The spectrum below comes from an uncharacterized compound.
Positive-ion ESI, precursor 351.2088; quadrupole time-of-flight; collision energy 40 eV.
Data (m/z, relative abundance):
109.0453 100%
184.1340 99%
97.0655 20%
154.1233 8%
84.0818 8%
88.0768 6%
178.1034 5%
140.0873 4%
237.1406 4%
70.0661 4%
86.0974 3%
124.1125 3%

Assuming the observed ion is [M+H]+, M is 351.2088 - 1.0073 = 350.2015 Da.
Formula: C19H27FN2O3, +2.7 ppm, RDBE 7 (one of 34 candidates at 10 ppm).
Here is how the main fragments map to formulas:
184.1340 C10H18NO2+, loss of C9H10FNO
154.1233 C9H16NO+, loss of C10H12FNO2
109.0453 C7H6F+, loss of C12H22N2O3; fluorobenzyl
97.0655 C6H9O+, loss of C13H19FN2O2
84.0818 C5H10N+, loss of C14H18FNO3
Substructures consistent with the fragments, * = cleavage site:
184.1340 *CN1CC(C)OC2(CCOCC2)C1
109.0453 *Cc1ccc(F)cc1
97.0655 *CC1(*)CCOCC1
All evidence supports C19H27FN2O3 with the connectivity CC1CN(CC(=O)N(C)Cc2ccc(F)cc2)CC2(CCOCC2)O1.
